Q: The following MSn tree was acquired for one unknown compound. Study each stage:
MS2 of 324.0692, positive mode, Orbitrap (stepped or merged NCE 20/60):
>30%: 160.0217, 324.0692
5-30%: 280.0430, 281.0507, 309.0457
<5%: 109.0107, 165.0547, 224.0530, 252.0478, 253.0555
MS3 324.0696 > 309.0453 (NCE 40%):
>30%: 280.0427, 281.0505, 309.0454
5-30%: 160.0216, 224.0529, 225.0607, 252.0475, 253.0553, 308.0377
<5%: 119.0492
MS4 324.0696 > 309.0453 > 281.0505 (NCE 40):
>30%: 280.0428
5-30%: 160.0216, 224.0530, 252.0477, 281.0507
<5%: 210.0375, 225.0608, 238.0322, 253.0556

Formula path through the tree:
C18H14NO3S+ -(CH3)-> C17H11NO3S+ -(CO)-> C16H11NO2S+
adduct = [M+H]+
formula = C18H13NO3S
class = Benzopyrans / 1-benzopyrans
smiles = c1cccc2nc(-c3coc4cc(O)c(CC)cc4c3=O)sc12
